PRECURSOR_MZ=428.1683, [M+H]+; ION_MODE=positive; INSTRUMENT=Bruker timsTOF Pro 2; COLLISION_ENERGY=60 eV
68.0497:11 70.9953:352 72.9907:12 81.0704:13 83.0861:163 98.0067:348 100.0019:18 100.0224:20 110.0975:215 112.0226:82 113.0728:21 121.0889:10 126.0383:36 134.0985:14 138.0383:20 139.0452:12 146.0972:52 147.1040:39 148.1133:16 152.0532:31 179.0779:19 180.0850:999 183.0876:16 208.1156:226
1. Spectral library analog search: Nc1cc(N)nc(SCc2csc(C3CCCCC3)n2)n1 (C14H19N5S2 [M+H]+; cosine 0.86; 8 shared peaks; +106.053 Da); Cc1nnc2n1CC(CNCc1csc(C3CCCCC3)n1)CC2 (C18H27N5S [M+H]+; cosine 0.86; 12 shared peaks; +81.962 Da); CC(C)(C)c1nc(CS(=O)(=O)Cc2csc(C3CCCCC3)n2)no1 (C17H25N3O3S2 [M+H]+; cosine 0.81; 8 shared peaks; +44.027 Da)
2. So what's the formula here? C19H29N3O4S2
3. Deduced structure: CC(=O)N1CCN(C(=O)C(C)S(=O)(=O)Cc2csc(C3CCCCC3)n2)CC1
